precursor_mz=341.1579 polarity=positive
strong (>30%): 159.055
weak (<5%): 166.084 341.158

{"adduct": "[M+H]+", "neutral_mass": "340.1511", "formula": "C16H19F3N4O", "smiles": "Cn1cnc2cc(C(=O)NC3CCN(CC(F)(F)F)CC3)ccc21", "instrument": "Orbitrap ID-X", "collision_energy": "NCE 30"}
